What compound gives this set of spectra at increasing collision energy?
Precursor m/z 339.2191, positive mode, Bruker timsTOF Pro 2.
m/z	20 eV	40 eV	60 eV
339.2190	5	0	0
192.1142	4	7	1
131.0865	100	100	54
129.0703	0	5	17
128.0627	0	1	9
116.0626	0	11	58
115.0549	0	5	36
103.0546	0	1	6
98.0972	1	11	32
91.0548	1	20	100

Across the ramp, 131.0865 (C10H11+) is the base peak at the low end and 91.0548 (C7H7+) at the high end.
Question: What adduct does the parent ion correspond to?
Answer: [M+H]+
Question: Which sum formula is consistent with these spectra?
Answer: C20H26N4O
Question: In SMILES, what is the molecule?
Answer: C(C1CCN(C(=O)NCc2ccc(C3CC3)cc2)CC1)n1cccn1
Question: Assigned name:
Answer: N-[(4-cyclopropylphenyl)methyl]-4-[(1H-pyrazol-1-yl)methyl]piperidine-1-carboxamide
